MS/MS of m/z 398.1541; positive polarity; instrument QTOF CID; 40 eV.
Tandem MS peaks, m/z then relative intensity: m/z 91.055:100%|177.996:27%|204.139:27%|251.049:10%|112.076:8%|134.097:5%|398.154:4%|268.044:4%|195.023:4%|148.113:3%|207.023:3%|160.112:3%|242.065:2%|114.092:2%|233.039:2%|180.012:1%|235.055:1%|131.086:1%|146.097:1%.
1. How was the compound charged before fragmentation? [M+H]+
2. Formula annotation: C21H23N3O3S
3. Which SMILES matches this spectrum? c1(C(=O)NCC2CN(Cc3ccccc3)CCCO2)csc(-c2ccoc2)n1
